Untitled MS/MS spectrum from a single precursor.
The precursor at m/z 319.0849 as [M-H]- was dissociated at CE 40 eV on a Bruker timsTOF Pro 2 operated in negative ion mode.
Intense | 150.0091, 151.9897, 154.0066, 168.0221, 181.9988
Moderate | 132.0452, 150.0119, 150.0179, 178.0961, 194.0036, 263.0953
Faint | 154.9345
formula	C16H17ClN2O3
smiles	O=C(CN1C(=O)COc2ccc(Cl)cc21)NC1CC2CC2C1
